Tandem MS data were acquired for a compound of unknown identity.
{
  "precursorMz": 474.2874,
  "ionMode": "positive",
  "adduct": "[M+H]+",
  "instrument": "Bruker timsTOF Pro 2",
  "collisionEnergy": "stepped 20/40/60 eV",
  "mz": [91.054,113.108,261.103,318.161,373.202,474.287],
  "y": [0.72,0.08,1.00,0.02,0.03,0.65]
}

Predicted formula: C28H35N5O2. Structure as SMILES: CC(C)(C)NC(=O)CN1CCCN(C(=O)c2cn(Cc3ccccc3)nc2-c2ccccc2)CC1. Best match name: 2-[4-(1-benzyl-3-phenyl-1H-pyrazole-4-carbonyl)-1,4-diazepan-1-yl]-N-tert-butylacetamide.
